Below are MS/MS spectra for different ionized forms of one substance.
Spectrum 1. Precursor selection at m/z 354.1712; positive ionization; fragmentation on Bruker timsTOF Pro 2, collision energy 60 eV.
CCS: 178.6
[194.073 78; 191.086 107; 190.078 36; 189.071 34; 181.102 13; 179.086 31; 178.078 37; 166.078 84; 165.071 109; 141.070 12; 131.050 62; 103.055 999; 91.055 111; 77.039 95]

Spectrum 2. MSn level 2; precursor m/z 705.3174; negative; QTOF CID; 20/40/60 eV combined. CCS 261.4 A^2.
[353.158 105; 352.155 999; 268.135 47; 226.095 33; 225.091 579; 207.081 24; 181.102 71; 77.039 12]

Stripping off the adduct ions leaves 353.1639 from 354.1712 as [M+H]+, 353.1623 from 705.3174 as [2M-H]-.
Proposed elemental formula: C21H23NO4. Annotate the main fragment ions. from the [2M-H]- precursor, 352.155 C21H22NO4-; 268.135 C17H18NO2-; 181.102 C14H13-. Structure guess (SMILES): O=C(O)CC1CN(C(=O)c2ccccc2CCc2ccccc2)CCO1. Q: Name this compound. 2-{4-[2-(2-phenylethyl)benzoyl]morpholin-2-yl}acetic acid.
